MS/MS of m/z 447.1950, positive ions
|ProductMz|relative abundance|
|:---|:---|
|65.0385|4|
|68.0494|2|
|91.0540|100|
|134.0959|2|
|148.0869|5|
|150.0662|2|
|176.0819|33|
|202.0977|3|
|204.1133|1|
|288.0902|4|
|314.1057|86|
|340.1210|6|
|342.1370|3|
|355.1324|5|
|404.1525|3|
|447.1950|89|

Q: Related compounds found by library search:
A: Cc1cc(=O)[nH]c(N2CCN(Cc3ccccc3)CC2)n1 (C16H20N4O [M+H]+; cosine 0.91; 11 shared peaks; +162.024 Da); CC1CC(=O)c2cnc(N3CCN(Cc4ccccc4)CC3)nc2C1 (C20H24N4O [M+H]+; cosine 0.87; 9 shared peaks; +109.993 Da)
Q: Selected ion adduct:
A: [M+H]+
Q: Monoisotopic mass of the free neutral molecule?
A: 446.1873
Q: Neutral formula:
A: C26H27ClN4O
Q: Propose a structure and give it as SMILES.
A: Cc1nc(N2CCN(Cc3ccccc3)CC2)nc2c1C(=O)CC(c1ccc(Cl)cc1)C2
Q: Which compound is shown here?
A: 2-(4-benzylpiperazin-1-yl)-7-(4-chlorophenyl)-4-methyl-7,8-dihydroquinazolin-5(6H)-one
Q: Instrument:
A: Orbitrap ID-X
Q: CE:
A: stepped or merged NCE 20/45/60
